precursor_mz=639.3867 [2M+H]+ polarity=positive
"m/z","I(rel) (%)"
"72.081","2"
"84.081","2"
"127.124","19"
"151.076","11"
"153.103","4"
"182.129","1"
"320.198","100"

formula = C17H25N3O3
smiles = C1CN(C(=O)NCc2ccc(OC)cc2OC)C2CCN1CC2
instrument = Bruker timsTOF Pro 2
collision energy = 40 eV
ccs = 253.8
